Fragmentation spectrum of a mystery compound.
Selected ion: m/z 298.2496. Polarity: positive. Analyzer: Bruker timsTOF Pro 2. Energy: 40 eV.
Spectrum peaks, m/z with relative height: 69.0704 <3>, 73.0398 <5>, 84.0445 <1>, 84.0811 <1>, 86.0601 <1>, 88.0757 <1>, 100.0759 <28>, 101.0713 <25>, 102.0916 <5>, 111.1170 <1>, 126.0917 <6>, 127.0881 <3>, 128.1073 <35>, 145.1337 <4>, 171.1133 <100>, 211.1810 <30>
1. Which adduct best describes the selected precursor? [M+H]+
2. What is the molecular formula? C16H31N3O2
3. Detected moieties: tertiary amine, urea, morpholine
4. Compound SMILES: C1CC(NC(=O)NCCCN2CCOCC2)CCC1CC
